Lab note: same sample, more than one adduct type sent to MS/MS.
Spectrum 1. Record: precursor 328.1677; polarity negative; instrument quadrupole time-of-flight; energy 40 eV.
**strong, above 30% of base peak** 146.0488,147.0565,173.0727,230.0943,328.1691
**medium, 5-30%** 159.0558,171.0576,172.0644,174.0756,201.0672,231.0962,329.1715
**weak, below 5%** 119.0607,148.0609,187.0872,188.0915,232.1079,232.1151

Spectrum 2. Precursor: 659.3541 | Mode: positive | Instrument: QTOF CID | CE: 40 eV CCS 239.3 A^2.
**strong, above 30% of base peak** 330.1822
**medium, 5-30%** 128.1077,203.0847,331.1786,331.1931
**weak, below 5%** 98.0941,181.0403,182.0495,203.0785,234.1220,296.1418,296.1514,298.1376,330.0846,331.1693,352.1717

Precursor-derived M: 329.1750 from 328.1677 as [M-H]-; 329.1734 from 659.3541 as [2M+H]+.
FORMULA: C18H23N3O3
FRAGMENTS: from the [2M+H]+ precursor, 330.1822 C18H24N3O3+, 128.1077 C7H14NO+
SMILES: O=C(CCCc1ccc2[nH]c(=O)[nH]c2c1)N1CC(C2CCOC2)C1
